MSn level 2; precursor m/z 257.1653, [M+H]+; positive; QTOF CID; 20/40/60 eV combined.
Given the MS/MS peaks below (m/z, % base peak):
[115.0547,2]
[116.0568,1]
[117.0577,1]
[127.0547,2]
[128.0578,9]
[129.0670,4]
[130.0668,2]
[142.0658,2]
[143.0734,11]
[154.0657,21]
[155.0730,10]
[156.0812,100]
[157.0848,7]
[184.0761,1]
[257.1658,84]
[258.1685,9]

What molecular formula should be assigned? C16H20N2O. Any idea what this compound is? N-(butan-2-yl)-3-(quinolin-4-yl)propanamide. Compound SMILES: CCC(C)NC(=O)CCc1ccnc2ccccc12.
